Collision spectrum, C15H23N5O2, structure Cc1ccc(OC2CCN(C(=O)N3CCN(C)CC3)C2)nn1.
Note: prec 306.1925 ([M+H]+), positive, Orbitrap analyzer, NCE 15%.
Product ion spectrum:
'101.1072': 6 <C5H13N2+>, '127.0865': 9 <C6H11N2O+>, '196.1444': 100 <C10H18N3O+>, '306.1926': 10 <C15H24N5O2+>
